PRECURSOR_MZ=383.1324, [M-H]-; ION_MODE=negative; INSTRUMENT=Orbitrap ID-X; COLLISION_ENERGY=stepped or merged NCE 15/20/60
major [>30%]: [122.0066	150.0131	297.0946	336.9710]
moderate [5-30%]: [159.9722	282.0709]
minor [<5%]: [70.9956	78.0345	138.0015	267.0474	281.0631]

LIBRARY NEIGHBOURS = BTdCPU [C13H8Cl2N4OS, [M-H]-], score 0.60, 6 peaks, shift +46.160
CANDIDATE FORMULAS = C22H24O4S (+0.4 ppm), C15H19ClF2N8 (+2.0 ppm), C17H31Cl2O3P (+2.3 ppm), C11H24ClF3N4O5 (+2.5 ppm), C16H25N4O3PS (+3.1 ppm); 62 CHNOPSFCl formulas within 5 ppm
FORMULA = C22H24O4S
NAME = Elafibranor
SMILES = CSc1ccc(C(=O)C=Cc2cc(C)c(OC(C)(C)C(=O)O)c(C)c2)cc1
